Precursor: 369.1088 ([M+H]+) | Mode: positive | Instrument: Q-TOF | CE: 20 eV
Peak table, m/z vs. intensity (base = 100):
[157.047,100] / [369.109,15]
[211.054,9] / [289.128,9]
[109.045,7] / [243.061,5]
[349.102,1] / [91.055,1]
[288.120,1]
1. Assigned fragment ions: 289.128 C17H17F2NO+; 157.047 C8H7F2O+; 109.045 C7H6F+
2. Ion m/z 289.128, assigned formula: C17H17F2NO+
3. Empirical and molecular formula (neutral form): C17H18F2N2O3S
4. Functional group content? aniline nitrogen; sulfonamide; benzene ring
5. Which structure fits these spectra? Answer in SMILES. NS(=O)(=O)c1ccc2c(c1)N(Cc1ccccc1OC(F)F)CCC2
